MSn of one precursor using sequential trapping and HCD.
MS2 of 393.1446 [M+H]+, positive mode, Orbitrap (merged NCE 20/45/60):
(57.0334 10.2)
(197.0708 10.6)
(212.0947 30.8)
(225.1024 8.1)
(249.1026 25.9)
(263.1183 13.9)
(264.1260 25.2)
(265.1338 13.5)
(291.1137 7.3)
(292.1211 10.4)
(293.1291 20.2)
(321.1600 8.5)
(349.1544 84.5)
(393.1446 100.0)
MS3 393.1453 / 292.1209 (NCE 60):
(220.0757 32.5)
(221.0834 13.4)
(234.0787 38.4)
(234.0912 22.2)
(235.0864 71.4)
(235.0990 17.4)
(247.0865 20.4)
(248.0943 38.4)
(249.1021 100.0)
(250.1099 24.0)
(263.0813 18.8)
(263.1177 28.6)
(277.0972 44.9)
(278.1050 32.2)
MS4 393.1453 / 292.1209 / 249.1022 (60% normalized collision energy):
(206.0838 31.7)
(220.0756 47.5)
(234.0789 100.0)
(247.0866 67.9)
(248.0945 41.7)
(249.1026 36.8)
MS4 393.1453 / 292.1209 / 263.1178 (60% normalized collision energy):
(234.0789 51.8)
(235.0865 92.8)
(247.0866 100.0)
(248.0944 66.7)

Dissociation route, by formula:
C22H21N2O5+, minus C4H5O3 gives C18H16N2O2+, minus C2H3O gives C16H13N2O+
C22H21N2O5+, minus C4H5O3 gives C18H16N2O2+, minus CHO gives C17H15N2O+
formula: C22H20N2O5
smiles: CCc1c2c(nc3ccc(O)cc13)-c1cc3c(c(=O)n1C2)COC(=O)C3(O)CC
name: 7-Ethyl-10-hydroxycamptothecin
